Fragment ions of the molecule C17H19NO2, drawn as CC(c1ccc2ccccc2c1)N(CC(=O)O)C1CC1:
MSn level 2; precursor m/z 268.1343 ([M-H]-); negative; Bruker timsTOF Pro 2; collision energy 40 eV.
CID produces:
mass/charge  Abund
155.0871  999
141.0705  264
153.0701  209
84.0101  102
86.0253  66
195.0800  41
Ion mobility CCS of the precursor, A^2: 172.8
